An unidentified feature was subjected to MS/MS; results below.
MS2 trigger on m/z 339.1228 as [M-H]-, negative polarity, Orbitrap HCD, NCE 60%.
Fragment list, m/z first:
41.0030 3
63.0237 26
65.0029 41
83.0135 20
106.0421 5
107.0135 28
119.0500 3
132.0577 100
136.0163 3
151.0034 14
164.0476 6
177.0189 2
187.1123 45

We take [M-H]-, so the intact neutral weighs 339.1228 + 1.0073 = 340.1301 Da.
How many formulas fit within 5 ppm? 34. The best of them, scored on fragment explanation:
C14H21N4O4P +0.1 ppm, 100%
C13H17FN6O4 +1.6 ppm, 100%
C18H22F2O2S -2.3 ppm, 100%
C20H20O5 -2.9 ppm, 100%
Result: C20H20O5 (-2.9 ppm, RDBE 11). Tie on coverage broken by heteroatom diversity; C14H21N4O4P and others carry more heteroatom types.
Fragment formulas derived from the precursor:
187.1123 C13H15O-, loss of C7H4O4
151.0034 C7H3O4-, loss of C13H16O
132.0577 C9H8O-, loss of C11H11O4
107.0135 C6H3O2-, loss of C14H16O3
63.0237 C5H3-, loss of C15H16O5
What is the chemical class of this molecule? Phenylpropanoids and polyketides > Flavonoids > Flavans
Compound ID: Licoflavanone; molecular formula C20H20O5; SMILES CC(C)=CCc1cc(C2CC(=O)c3c(O)cc(O)cc3O2)ccc1O
